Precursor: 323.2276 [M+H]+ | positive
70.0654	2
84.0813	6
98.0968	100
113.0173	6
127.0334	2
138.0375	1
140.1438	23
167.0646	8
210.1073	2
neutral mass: 322.2191
formula: C17H30N4S
fragments: 167.0646 C8H11N2S+; 140.1438 C9H18N+; 98.0968 C6H12N+
smiles: CC(CC1CCCCN1C)NC1CCN(c2nccs2)CC1
name: N-[1-(1-methylpiperidin-2-yl)propan-2-yl]-1-(1,3-thiazol-2-yl)piperidin-4-amine
instrument: Bruker timsTOF Pro 2
collision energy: 40 eV
ccs: 174.7
